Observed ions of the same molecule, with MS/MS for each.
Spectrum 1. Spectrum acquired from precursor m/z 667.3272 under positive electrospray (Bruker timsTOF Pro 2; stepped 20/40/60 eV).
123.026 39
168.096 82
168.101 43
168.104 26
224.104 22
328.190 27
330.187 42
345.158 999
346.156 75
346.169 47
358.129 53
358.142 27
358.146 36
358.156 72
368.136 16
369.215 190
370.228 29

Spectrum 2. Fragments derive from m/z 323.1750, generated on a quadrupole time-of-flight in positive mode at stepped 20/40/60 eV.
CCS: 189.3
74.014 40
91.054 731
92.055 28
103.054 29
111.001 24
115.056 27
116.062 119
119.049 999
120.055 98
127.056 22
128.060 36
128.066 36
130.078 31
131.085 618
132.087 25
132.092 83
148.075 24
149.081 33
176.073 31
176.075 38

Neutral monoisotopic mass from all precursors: 322.1690 from 667.3272 as [2M+Na]+, 322.1677 from 323.1750 as [M+H]+.
Question: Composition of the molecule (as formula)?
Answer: C20H22N2O2
Question: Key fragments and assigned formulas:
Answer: from the [M+H]+ precursor, 131.085 C10H11+; 119.049 C8H7O+; 116.062 C9H8+; 91.054 C7H7+; 74.014 C6H2+
Question: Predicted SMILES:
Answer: Cc1ccccc1C(=O)NCC(=O)NCc1ccc(C2CC2)cc1
